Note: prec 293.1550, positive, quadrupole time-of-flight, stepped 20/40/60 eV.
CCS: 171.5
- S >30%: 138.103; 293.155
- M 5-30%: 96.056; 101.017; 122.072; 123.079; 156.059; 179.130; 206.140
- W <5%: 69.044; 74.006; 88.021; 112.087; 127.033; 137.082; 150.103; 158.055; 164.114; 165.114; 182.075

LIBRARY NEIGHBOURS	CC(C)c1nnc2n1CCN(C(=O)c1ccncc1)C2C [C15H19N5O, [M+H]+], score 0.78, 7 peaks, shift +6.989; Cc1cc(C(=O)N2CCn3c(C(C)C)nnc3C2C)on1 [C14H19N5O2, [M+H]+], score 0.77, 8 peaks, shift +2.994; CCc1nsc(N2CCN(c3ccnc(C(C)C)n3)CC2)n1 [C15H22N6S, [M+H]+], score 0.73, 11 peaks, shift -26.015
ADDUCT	[M+H]+
FORMULA	C13H20N6S
FRAGMENTS	138.103 C7H12N3+; 123.079 C6H9N3+; 122.072 C6H8N3+
SMILES	CCc1nsc(N2CCn3c(C(C)C)nnc3C2C)n1
